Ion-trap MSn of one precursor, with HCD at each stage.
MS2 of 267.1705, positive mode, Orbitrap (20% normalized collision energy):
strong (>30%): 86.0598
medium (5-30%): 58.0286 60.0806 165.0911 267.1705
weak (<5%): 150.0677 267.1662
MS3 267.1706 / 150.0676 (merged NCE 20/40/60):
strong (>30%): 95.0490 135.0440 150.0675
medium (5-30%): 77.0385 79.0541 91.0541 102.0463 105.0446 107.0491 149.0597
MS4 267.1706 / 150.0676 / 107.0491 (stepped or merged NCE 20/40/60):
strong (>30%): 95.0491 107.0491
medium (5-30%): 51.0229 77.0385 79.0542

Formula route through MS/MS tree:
C14H23N2O3+, minus C5H13N2O gives C9H10O2+, minus C2H3O gives C7H7O+
Q: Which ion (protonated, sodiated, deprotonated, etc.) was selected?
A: [M+H]+
Q: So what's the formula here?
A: C14H22N2O3
Q: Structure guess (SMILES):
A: CCN(C)C(=O)NCCc1ccc(OC)c(OC)c1
